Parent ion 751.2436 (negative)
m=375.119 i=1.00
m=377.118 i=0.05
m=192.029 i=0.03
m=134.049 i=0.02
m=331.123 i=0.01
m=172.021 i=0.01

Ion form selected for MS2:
[2M-H]-
What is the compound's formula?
C19H21FN2O3S
Output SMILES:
c1ccc(F)c(Cc2nc(C(=O)N3CCCCC3CCC(=O)O)cs2)c1
Instrument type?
Bruker timsTOF Pro 2
Collision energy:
40 eV
Collision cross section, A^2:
263.2
